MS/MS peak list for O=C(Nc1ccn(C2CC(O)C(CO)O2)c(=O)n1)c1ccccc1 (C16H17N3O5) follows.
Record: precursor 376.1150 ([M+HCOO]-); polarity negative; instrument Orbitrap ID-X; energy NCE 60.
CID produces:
41.9980 999 CNO-
44.9976 441
66.0343 262
91.0295 469 C5H3N2-
93.0452 49 C5H5N2-
120.0450 24 C7H6NO-
144.0446 27
169.0400 79
170.0603 52
171.0557 47
197.0714 440
211.0872 30
287.1034 51 C15H15N2O4-
